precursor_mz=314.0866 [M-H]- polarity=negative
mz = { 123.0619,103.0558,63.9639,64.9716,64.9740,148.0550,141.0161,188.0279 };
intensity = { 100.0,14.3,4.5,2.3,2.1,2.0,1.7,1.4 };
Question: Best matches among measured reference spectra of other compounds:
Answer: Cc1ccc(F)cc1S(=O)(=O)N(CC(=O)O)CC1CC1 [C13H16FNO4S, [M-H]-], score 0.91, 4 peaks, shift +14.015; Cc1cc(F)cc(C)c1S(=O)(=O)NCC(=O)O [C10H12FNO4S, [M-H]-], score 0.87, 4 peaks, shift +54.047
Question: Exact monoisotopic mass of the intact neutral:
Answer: 315.0941
Question: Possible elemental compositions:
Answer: C14H18FNO4S (-0.6 ppm), C10H11F6N5 (+6.4 ppm), C14H21NO3S2 (-7.6 ppm), C14H13N5O4 (-9.1 ppm); 46 CHNOPSFCl formulas within 10 ppm
Question: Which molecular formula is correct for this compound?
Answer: C14H18FNO4S
Question: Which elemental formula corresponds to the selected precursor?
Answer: C14H17FNO4S-
Question: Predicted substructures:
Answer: carboxylic acid, sulfonamide, benzene ring, aryl fluoride
Question: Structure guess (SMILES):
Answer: C1CC1N(CCC(=O)O)S(=O)(=O)c1c(C)cc(F)cc1C
Question: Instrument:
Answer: Bruker timsTOF Pro 2
Question: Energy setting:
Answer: 60 eV
Question: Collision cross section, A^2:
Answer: 167.0
